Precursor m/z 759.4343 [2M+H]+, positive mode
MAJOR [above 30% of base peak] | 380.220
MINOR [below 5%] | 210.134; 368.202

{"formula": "C20H25N7O", "smiles": "CC(NC(=O)N1CCC(c2nncn2C)CC1)c1ccc(-n2cccn2)cc1", "instrument": "Bruker timsTOF Pro 2", "collision_energy": "20 eV", "ccs": "255.4"}
